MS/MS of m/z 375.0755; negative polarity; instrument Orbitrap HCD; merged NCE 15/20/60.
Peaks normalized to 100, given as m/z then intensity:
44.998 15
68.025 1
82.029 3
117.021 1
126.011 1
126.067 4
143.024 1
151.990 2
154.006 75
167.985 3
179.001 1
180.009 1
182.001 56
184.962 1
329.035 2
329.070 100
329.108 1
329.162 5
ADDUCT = [M+HCOO]-
NEUTRAL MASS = 330.0771
PRECURSOR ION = C18H16ClN2O5-
FRAGMENTS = 329.070 C17H14ClN2O3-; 182.001 C8H5ClNO2-
FORMULA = C17H15ClN2O3
GROUPS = amide; benzene ring; aryl chloride
SMILES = O=C(Cn1c(=O)oc2ccc(Cl)cc21)NC(C)c1ccccc1
